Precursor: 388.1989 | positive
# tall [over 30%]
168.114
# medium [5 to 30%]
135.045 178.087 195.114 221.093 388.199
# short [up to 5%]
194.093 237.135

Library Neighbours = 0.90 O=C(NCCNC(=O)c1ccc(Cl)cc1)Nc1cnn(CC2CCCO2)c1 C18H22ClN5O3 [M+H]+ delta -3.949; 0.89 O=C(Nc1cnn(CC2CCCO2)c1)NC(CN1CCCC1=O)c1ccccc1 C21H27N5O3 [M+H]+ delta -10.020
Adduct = [M+H]+
Formula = C19H25N5O4
Fragments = 221.093 C11H13N2O3+, 195.114 C10H15N2O2+, 178.087 C10H12NO2+, 168.114 C8H14N3O+, 135.045 C8H7O2+
Smiles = COc1cccc(C(=O)NCCNC(=O)Nc2cnn(CC3CCCO3)c2)c1
Name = 3-methoxy-N-{2-[({1-[(oxolan-2-yl)methyl]-1H-pyrazol-4-yl}carbamoyl)amino]ethyl}benzamide
Instrument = Bruker timsTOF Pro 2
Collision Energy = 20 eV
Ccs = 202.1
